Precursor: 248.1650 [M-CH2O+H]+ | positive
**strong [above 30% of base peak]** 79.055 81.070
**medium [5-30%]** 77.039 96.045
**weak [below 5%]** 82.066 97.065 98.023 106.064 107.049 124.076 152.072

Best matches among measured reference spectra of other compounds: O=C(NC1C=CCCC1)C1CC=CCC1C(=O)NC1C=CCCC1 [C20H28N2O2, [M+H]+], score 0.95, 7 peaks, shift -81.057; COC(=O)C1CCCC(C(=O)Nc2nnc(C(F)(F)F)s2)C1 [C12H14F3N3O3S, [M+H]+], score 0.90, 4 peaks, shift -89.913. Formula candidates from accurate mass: C9H23N7OS (-0.7 ppm), C16H23NO3 (+1.8 ppm), C11H24ClN5O (+4.9 ppm), C14H20FN5 (-7.2 ppm); 8 CHNOPSFCl formulas within 10 ppm. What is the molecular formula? C16H23NO3. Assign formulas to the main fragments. 81.070 C6H9+; 79.055 C6H7+; 77.039 C6H5+. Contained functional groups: amide; alcohol; benzene ring. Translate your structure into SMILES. CC1(C(=O)NC(CO)Cc2ccccc2)CCCOC1. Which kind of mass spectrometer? Bruker timsTOF Pro 2. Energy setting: 40 eV. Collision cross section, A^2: 159.5.
